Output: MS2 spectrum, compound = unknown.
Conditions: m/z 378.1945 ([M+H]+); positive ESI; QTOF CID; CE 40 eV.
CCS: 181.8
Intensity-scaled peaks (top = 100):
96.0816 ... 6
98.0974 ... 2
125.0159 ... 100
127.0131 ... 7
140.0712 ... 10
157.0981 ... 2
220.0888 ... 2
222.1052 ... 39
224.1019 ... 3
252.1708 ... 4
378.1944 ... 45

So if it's [M+H]+, the molecule itself is 378.1945 - 1.0073 = 377.1872 Da.
Elemental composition C20H28ClN3O2 (+0.6 ppm, RDBE 8), picked from 57 formulas within 10 ppm.
Assign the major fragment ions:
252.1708 C13H22N3O2+, loss of C7H7Cl
222.1052 C13H17ClN+, loss of C7H12N2O2
140.0712 C7H10NO2+, loss of C13H19ClN2
125.0159 C7H6Cl+, loss of C13H23N3O2; chlorobenzyl
96.0816 C6H10N+, loss of C14H19ClN2O2
Interpreted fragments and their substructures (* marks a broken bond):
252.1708 *N1CCC(CNC(=O)C2CCN(C)C(=O)C2)CC1
222.1052 *CC1CCN(Cc2ccccc2Cl)CC1
140.0712 *C(=O)C1CCN(C)C(=O)C1
125.0159 *Cc1ccccc1Cl
The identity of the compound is N1(C)CCC(C(=O)NCC2CCN(Cc3ccccc3Cl)CC2)CC1=O, formula C20H28ClN3O2.
